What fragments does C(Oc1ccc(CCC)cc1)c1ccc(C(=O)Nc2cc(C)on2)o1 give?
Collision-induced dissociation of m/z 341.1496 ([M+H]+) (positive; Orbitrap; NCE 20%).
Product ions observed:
        mass          int
    120.0442          100
    162.0548           31
    205.0607           47
    206.0684            7
